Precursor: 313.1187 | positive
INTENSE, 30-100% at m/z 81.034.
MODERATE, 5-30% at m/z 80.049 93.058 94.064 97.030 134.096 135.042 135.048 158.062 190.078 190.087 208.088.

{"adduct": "[M+H-H2O]+", "formula": "C17H18N2O5", "fragments": "190.087 C11H12NO2+; 158.062 C10H8NO+; 97.030 C5H5O2+; 94.064 C6H8N+; 81.034 C5H5O+", "name": "1-{5-[(2-oxo-1,2-dihydropyridin-1-yl)methyl]furan-2-carbonyl}piperidine-3-carboxylic acid", "smiles": "c1(=O)ccccn1Cc1ccc(C(=O)N2CCCC(C(=O)O)C2)o1", "instrument": "Bruker timsTOF Pro 2", "collision_energy": "40 eV", "ccs": "164.7"}
